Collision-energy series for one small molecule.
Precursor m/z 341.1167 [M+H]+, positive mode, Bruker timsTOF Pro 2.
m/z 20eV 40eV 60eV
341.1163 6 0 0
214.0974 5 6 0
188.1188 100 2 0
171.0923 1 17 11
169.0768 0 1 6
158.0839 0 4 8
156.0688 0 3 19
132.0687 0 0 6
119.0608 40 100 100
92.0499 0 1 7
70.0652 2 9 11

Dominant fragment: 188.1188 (C11H14N3+) at low energy, 119.0608 (C7H7N2+) at high energy.
- What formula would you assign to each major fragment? 188.1188 C11H14N3+; 171.0923 C11H11N2+; 156.0688 C10H8N2+; 119.0608 C7H7N2+; 70.0652 C4H8N+
- Molecular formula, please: C18H17ClN4O
- Give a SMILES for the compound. O=C(Nc1ccc(Cl)cc1)N1CCCC1c1nc2ccccc2[nH]1
